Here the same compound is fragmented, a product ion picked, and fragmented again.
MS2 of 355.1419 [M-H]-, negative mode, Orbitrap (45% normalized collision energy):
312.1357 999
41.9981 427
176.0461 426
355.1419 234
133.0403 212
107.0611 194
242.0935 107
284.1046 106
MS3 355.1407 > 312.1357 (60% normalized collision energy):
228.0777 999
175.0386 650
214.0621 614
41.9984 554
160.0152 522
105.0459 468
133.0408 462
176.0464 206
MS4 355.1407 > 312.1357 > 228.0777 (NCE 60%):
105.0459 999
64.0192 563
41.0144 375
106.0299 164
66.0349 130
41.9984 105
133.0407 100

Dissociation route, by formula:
C18H19N4O4- -(CHNO)-> C17H18N3O3-
Formula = C18H20N4O4
Smiles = Cc1cc(C(=O)NC2C3CCOC3C23CCC3)nc2[nH]c(=O)[nH]c(=O)c12
